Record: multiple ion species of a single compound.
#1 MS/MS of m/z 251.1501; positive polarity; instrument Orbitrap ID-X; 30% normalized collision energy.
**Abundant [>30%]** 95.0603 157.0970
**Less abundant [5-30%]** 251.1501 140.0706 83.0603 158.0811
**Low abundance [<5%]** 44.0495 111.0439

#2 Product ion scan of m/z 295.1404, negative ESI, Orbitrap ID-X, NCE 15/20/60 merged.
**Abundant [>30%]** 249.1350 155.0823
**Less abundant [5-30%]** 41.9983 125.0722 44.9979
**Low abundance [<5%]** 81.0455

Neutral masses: 250.1428 from 251.1501 as [M+H]+; 250.1422 from 295.1404 as [M+HCOO]-.
Formula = C12H18N4O2
Fragments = from the [M+HCOO]- precursor, 249.1350 C12H17N4O2-, 155.0823 C7H11N2O2-, 125.0722 C6H9N2O-, 81.0455 C4H5N2-, 41.9983 CNO-
Smiles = Cc1[nH]cnc1CNC(=O)C12CNCC1COC2
